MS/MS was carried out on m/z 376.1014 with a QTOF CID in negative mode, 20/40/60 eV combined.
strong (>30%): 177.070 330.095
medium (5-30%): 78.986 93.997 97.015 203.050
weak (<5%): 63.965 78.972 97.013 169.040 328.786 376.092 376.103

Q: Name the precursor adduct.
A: [M+HCOO]-
Q: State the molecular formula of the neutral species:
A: C13H21N3O3S2
Q: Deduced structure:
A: Cc1ccsc1CNC(=O)NC1CCCN(S(C)(=O)=O)C1
